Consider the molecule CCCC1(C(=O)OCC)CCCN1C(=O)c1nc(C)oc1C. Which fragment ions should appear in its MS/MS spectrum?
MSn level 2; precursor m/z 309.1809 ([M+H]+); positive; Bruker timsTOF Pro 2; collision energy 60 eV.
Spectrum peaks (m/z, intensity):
Mass	Rel. Int.	ion
82.029	86	C4H4NO+
96.045	10	C5H6NO+
112.112	5	C7H14N+
124.040	100	C6H6NO2+
CCS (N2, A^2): 172.4
